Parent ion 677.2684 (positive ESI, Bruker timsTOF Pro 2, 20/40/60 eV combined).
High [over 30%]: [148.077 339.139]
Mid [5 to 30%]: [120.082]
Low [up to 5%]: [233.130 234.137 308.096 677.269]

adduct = [2M+H]+
formula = C16H22N2O4S
precursor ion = C32H45N4O8S2+
smiles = CNC(=O)c1ccc(CNC(=O)C(C)(C)S(=O)(=O)C2CC2)cc1
